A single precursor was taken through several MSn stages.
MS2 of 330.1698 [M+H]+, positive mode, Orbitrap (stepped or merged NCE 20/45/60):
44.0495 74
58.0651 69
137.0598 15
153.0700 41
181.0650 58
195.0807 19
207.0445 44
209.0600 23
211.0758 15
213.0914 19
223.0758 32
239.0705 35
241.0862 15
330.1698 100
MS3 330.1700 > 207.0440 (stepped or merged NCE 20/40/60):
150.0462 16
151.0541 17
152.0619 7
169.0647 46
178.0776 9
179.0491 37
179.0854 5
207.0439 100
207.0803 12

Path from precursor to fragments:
C19H24NO4+ -(C5H17NO2)-> C14H7O2+
Formula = C19H23NO4
Smiles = COC1=CC2C3Cc4ccc(OC)c(O)c4C2(CCN3C)CC1=O
Name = Sinomenine
Main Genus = Sinomenium
